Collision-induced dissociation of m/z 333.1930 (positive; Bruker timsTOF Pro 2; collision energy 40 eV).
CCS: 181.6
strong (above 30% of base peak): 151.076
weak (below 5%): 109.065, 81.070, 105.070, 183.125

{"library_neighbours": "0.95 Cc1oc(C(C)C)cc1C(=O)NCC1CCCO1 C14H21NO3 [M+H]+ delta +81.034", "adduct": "[M+H]+", "formula": "C17H24N4O3", "precursor_ion": "C17H25N4O3+", "fragments": "151.076 C9H11O2+, 109.065 C7H9O+, 81.070 C6H9+", "smiles": "COC1CN(C(=O)c2cc(C(C)C)oc2C)CC1c1cn(C)nn1", "name": "4-[(3S,4S)-4-methoxy-1-[2-methyl-5-(propan-2-yl)furan-3-carbonyl]pyrrolidin-3-yl]-1-methyl-1H-1,2,3-triazole"}
